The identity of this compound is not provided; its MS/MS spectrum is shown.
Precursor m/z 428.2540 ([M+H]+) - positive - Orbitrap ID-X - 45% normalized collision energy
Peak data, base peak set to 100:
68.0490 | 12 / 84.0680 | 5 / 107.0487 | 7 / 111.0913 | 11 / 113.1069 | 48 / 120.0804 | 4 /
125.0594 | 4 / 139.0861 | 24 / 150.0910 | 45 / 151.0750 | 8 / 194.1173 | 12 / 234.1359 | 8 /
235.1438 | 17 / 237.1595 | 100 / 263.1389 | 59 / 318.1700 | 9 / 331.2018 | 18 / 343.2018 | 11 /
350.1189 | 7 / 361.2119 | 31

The [M+H]+ assignment implies a neutral mass of 428.2540 - 1.0073 = 427.2467 Da.
Note: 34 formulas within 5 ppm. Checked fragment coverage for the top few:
C24H33N3O4 -0.9 ppm, 98%
C18H34N7O3P +1.5 ppm, 98%
C17H33N9O2S -2.5 ppm, 98%
Parsimony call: C24H33N3O4 (-0.9 ppm, RDBE 10) beats C18H34N7O3P, which covers the fragments equally but needs more heteroatom kinds.
Identify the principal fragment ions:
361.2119 C20H29N2O4+, loss of C4H5N
331.2018 C19H27N2O3+, loss of C5H7NO
263.1389 C14H19N2O3+, loss of C10H15NO
237.1595 C13H21N2O2+, loss of C11H13NO2
235.1438 C13H19N2O2+, loss of C11H15NO2
194.1173 C11H16NO2+, loss of C13H18N2O2
150.0910 C9H12NO+, loss of C15H22N2O3
139.0861 C7H11N2O+, loss of C17H23NO3
113.1069 C6H13N2+, loss of C18H21NO4
Product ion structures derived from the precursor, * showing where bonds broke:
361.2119 *C1(CC(=O)N2CCN(CCOc3ccccc3OC)CC2)CCOCC1
331.2018 *c1ccccc1OCCN1CCN(C(=O)CC2(*)CCOCC2)CC1
263.1389 *C(=O)N1CCN(CCOc2ccccc2OC)CC1
237.1595 *N1CCN(CCOc2ccccc2OC)CC1
It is EiM08-39186, C24H33N3O4; SMILES string COc1ccccc1OCCN1CCN(C(=O)CC2(n3cccc3)CCOCC2)CC1.
